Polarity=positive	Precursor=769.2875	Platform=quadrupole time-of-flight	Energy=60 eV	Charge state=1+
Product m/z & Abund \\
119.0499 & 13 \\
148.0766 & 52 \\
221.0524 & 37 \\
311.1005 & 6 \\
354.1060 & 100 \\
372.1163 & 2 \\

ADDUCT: [2M+H]+
FORMULA: C20H18F2N4O2
SMILES: c1(C)cn(-c2c(F)cccc2F)nc1C(=O)NCc1cccc(C(=O)NC)c1
NAME: 1-(2,6-difluorophenyl)-4-methyl-N-{[3-(methylcarbamoyl)phenyl]methyl}-1H-pyrazole-3-carboxamide
